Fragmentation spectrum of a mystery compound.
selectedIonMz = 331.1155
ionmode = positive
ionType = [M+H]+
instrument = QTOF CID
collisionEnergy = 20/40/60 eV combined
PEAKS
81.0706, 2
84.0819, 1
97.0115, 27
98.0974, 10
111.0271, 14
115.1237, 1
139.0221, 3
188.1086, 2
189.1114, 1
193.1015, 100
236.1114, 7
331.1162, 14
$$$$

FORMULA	C14H22N2O3S2
SMILES	CS(=O)(=O)NCC1CCCCN1C(=O)CCc1ccsc1
